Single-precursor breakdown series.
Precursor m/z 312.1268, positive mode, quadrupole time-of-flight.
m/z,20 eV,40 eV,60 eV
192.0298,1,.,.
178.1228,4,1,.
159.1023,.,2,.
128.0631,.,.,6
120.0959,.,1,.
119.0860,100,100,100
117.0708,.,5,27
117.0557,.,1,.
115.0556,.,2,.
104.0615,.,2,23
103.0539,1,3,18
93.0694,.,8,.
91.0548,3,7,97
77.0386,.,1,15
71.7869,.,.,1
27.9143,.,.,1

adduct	[M+H]+
fragments	119.0860 C9H11+, 117.0708 C9H9+, 104.0615 C8H8+, 103.0539 C8H7+, 91.0548 C7H7+, 77.0386 C6H5+
formula	C15H21NO4S
smiles	Cc1ccc(C)c(COC(=O)CN2CCS(=O)(=O)CC2)c1
name	(2,5-dimethylphenyl)methyl 2-(1,1-dioxo-1lambda6-thiomorpholin-4-yl)acetate
